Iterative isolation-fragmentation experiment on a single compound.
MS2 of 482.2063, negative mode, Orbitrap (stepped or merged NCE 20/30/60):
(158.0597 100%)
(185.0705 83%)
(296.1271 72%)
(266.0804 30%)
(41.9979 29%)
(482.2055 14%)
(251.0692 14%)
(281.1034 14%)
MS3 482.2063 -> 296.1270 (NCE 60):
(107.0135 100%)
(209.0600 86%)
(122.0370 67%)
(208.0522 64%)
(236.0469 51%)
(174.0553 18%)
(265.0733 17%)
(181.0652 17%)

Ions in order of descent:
C29H28N3O4- -(C11H10N2O)-> C18H18NO3-
ADDUCT	[M-H]-
FORMULA	C29H29N3O4
CLASS	Organoheterocyclic compounds > Isoquinolines and derivatives > Isoquinolones and derivatives
SMILES	COc1ccc(C2C(C(=O)NCCc3c[nH]c4ccccc34)c3ccccc3C(=O)N2C)cc1OC
